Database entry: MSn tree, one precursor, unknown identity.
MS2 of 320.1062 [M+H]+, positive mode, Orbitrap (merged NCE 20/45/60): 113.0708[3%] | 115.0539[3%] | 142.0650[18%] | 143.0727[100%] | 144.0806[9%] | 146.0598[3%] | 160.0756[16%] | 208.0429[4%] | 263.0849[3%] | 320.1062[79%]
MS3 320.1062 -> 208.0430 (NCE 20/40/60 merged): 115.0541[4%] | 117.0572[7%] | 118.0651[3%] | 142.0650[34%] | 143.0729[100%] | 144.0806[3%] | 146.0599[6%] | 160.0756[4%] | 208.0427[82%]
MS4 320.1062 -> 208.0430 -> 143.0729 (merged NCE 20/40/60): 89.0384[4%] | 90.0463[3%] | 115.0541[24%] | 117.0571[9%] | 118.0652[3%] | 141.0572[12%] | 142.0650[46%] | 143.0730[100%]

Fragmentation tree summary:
C15H18N3O3S+ -(C5H8N2O)-> C10H10NO2S+ -(HO2S)-> C10H9N+
1. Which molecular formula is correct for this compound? C15H17N3O3S
2. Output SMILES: Cc1ccc(S(=O)(=O)N(C)C2CCNC2=O)c2cccnc12
